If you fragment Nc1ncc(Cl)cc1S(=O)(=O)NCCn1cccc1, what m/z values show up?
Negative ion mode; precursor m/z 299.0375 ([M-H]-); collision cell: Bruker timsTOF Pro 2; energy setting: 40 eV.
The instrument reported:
205.9797:26[C5H5ClN3O2S-] 190.9692:33[C5H4ClN2O2S-] 142.0180:3 141.9948:3 127.0069:100[C5H4ClN2-] 124.9906:3[C5H2ClN2-] 91.0299:4[C5H3N2-] 66.0355:19[C4H4N-] 64.9703:3[HO2S-] 63.9626:2[O2S-]
